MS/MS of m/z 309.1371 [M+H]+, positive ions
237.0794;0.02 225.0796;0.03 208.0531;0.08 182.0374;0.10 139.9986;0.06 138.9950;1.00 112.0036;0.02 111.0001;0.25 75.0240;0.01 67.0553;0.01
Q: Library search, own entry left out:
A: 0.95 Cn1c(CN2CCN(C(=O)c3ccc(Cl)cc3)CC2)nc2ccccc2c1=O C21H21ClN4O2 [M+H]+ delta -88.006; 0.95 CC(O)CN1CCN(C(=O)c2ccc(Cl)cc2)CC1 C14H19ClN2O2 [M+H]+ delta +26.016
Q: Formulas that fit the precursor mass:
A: C16H21ClN2O2 (+2.2 ppm), C15H26Cl2O2 (-3.8 ppm), C12H19F3N4S (+5.1 ppm); 35 CHNOPSFCl formulas within 10 ppm
Q: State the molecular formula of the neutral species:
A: C16H21ClN2O2
Q: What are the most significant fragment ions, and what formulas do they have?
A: 208.0531 C11H11ClNO+; 182.0374 C9H9ClNO+; 138.9950 C7H4ClO+; 111.0001 C6H4Cl+
Q: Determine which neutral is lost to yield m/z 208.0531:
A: C5H11NO
Q: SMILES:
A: O=C(c1cccc(Cl)c1)N1CCN(C2CCOCC2)CC1
Q: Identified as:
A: 1-(3-chlorobenzoyl)-4-(oxan-4-yl)piperazine
Q: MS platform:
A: Bruker timsTOF Pro 2
Q: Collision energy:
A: 40 eV
Q: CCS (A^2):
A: 177.9
